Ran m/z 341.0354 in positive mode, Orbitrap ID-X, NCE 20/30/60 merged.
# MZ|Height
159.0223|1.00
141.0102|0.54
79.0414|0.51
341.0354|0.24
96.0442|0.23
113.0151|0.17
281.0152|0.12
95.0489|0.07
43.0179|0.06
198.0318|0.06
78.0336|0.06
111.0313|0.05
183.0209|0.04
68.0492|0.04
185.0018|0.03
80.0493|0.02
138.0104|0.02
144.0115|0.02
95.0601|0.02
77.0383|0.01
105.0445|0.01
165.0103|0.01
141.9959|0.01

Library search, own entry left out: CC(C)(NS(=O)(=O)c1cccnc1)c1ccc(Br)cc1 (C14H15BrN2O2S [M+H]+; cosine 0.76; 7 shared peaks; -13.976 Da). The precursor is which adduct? [M+H]+. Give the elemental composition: C14H13ClN2O4S. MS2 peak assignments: 281.0152 C12H10ClN2O2S+, 159.0223 C5H7N2O2S+, 113.0151 C6H6Cl+, 79.0414 C5H5N+, 43.0179 C2H3O+. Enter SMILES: O=C(O)CC(NS(=O)(=O)c1cccnc1)c1cccc(Cl)c1.
